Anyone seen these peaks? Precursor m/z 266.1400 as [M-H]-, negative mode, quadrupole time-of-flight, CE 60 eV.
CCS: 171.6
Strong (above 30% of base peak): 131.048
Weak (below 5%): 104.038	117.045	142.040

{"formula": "C15H17N5", "fragments": "131.048 C7H5N3-, 117.045 C7H5N2-", "smiles": "CN(C)c1cccc(CNc2nc3ccccc3[nH]2)n1"}
